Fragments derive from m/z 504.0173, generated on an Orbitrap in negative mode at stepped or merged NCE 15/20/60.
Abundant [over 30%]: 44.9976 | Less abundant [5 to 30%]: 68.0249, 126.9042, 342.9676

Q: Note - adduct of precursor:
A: [M+HCOO]-
Q: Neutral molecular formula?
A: C18H14IN5O2
Q: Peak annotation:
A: 68.0249 C2H2N3-
Q: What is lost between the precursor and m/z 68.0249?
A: C17H13IN2O4
Q: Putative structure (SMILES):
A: COc1cc(C=Nn2cnnc2)cc(I)c1OCc1ccccc1C#N
